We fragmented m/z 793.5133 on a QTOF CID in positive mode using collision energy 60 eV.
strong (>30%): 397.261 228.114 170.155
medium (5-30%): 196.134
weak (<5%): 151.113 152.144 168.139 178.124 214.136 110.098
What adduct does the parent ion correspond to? [2M+H]+. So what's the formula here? C23H32N4O2. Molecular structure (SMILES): CC(C)c1c(NC(=O)N2CCCC(C3CCCCO3)C2)cnn1-c1ccccc1.
